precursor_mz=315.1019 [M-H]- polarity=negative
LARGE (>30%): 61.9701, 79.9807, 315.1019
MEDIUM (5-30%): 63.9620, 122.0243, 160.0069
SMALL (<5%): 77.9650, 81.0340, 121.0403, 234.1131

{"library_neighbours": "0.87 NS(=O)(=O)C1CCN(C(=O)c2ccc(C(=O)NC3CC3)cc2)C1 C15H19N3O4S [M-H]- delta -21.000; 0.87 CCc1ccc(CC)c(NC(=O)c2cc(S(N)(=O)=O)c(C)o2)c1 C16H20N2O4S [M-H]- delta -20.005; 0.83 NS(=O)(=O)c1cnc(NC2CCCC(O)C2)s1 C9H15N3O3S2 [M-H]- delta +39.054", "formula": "C13H20N2O5S", "smiles": "C1CC(CC)(NC(=O)c2cc(S(N)(=O)=O)c(C)o2)CCO1", "instrument": "Orbitrap ID-X", "collision_energy": "NCE 20/30/45/60 merged"}
